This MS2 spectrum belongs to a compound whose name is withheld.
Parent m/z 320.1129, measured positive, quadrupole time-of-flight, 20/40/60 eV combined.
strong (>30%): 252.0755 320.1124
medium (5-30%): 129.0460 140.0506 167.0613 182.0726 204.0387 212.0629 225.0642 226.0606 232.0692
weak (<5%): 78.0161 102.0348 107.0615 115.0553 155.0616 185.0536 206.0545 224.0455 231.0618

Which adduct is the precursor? [M+H]+
Suggest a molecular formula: C15H12F3N5
Contained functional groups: aniline nitrogen; benzene ring; pyrazole; pyrimidine; trifluoromethyl
SMILES: FC(F)(F)c1nc(N2CC(n3cccn3)C2)c2ccccc2n1
State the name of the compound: 4-[3-(1H-pyrazol-1-yl)azetidin-1-yl]-2-(trifluoromethyl)quinazoline
